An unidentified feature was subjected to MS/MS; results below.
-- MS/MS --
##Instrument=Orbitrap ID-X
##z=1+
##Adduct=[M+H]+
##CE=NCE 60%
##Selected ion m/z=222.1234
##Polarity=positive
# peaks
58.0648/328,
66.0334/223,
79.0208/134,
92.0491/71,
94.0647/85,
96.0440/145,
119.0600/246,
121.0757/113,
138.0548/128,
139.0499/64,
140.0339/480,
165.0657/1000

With [M+H]+ as the ion type, we get M = 222.1234 - 1.0073 = 221.1161.
Of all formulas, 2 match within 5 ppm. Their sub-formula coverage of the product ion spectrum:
C11H15N3O2 -1.4 ppm, 80%
C6H16ClN7 +2.5 ppm, 11%
The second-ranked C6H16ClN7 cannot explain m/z 119.0600, whereas C11H15N3O2 assigns it as C7H7N2+.
Best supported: C11H15N3O2, mass error -1.4 ppm, RDBE 6.
Fragments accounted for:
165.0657 C8H9N2O2+, loss of C3H7N
119.0600 C7H7N2+, loss of C4H9NO2
96.0440 C5H6NO+, loss of C6H10N2O
66.0334 C4H4N+, loss of C7H12N2O2
58.0648 C3H8N+, loss of C8H8N2O2
The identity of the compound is c1(N2CCN(C)CC2)cc(C(=O)O)ccn1, formula C11H15N3O2.
